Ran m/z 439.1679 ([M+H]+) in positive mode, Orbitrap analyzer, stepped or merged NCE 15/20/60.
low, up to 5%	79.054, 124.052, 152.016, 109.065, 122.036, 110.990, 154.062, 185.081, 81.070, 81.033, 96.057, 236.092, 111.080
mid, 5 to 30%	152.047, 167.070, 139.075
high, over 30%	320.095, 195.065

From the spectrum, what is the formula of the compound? C24H26N2O4S
Can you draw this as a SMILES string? COc1cc(C(=O)NCC(c2cccs2)N2CCc3ccccc32)cc(OC)c1OC
